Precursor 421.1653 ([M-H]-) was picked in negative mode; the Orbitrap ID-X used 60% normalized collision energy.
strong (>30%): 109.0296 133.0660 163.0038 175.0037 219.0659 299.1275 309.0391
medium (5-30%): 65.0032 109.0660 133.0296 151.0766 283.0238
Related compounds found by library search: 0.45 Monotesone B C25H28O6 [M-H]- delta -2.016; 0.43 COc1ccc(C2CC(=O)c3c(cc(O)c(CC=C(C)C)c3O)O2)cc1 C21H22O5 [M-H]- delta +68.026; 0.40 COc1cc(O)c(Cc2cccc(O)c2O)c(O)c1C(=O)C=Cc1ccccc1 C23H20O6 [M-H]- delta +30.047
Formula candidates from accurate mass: C13H33Cl2N6O3P (-0.7 ppm), C25H26O6 (-0.9 ppm), C17H33ClF2O5S (+4.8 ppm); 84 CHNOPSFCl formulas within 5 ppm
Formula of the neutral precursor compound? C25H26O6
Major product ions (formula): 309.0391 C17H9O6-, 299.1275 C18H19O4-, 283.0238 C15H7O6-, 109.0296 C6H5O2-
Lost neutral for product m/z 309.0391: C8H16
Identify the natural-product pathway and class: Shikimates and Phenylpropanoids; Flavonoids; Flavones
Elucidated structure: CC(C)=CCc1c(-c2ccc(O)cc2O)oc2c(CC=C(C)C)c(O)cc(O)c2c1=O
Chemical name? Mulberrin
Which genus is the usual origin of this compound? Morus
